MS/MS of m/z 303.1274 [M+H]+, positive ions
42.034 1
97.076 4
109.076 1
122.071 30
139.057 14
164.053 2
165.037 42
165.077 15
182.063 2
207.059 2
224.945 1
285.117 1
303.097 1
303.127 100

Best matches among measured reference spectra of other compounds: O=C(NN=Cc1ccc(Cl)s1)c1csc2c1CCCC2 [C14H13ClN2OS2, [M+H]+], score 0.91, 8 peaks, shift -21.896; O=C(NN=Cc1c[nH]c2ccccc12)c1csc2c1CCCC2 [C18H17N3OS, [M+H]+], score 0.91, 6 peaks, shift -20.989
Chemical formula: C15H18N4OS
Label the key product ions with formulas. 165.077 C7H9N4O+, 165.037 C9H9OS+, 122.071 C6H8N3+
Please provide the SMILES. Cc1nn(C)cc1C=NNC(=O)c1csc2c1CCCC2
Instrument: Orbitrap ID-X
CE: NCE 20
